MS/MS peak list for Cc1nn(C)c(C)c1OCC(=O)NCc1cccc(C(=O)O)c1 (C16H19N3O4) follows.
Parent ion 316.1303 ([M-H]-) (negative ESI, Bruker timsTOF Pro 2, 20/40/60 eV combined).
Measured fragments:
104.051:6 110.049:30 125.072:47 146.061:5 148.040:5 148.077:20 272.140:7 316.131:100
CCS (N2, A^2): 173.9
